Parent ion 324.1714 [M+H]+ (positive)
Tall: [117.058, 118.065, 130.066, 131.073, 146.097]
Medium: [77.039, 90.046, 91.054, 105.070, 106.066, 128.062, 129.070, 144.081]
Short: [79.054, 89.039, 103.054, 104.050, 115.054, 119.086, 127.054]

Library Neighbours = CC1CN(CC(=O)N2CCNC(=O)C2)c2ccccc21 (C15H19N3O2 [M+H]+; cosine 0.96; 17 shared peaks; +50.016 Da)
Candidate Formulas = C16H22FN3O3 (-1.2 ppm), C19H21N3O2 (+2.3 ppm), C18H26ClNO2 (-3.4 ppm), C14H27FNO4P (-6.3 ppm); 28 CHNOPSFCl formulas within 10 ppm
Formula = C19H21N3O2
Fragments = 146.097 C10H12N+; 131.073 C9H9N+; 130.066 C9H8N+; 118.065 C8H8N+; 117.058 C8H7N+
Smiles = CNC(=O)c1cccc(NC(=O)CN2c3ccccc3CC2C)c1
Instrument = Bruker timsTOF Pro 2
Collision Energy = 60 eV
Ccs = 180.7
